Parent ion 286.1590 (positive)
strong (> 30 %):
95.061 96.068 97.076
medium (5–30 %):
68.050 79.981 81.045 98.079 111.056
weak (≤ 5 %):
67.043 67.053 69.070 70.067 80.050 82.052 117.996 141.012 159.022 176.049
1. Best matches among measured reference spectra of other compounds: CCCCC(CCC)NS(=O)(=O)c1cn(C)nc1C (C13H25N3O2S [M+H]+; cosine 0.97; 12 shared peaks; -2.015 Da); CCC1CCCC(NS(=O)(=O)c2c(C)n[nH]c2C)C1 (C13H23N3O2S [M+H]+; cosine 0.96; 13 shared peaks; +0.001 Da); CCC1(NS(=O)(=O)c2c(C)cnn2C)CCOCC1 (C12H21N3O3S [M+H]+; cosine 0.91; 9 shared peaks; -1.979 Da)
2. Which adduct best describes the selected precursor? [M+H]+
3. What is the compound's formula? C13H23N3O2S
4. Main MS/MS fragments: 176.049 C5H10N3O2S+, 159.022 C5H7N2O2S+, 97.076 C5H9N2+, 95.061 C5H7N2+, 81.045 C4H5N2+, 79.981 H2NO2S+, 68.050 C4H6N+
5. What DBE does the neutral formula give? 4
6. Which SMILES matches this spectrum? Cc1nn(C)cc1S(=O)(=O)NCC1CCCCCC1
7. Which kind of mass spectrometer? Bruker timsTOF Pro 2
8. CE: 60 eV
9. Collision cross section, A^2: 174.3
